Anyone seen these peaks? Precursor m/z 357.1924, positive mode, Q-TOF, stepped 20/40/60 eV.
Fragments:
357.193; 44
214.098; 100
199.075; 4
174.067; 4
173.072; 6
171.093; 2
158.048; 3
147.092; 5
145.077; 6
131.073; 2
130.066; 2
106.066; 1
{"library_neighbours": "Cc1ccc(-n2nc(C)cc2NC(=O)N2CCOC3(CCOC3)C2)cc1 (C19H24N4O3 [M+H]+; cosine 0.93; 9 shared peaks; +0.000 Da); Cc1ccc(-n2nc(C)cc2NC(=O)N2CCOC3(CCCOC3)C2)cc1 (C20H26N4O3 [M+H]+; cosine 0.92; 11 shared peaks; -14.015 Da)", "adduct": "[M+H]+", "neutral_mass": "356.1848", "formula": "C19H24N4O3", "fragments": "214.098 C12H12N3O+; 199.075 C13H11O2+; 174.067 C9H8N3O+; 173.072 C10H9N2O+; 158.048 C9H6N2O+; 147.092 C9H11N2+; 145.077 C9H9N2+", "groups": "amide; benzene ring; pyrrolidine; pyrazole", "name": "(3R,4S)-1-[3-(benzyloxy)propanoyl]-4-(1-methyl-1H-pyrazol-4-yl)pyrrolidine-3-carboxamide", "smiles": "Cn1cc(C2CN(C(=O)CCOCc3ccccc3)CC2C(N)=O)cn1"}
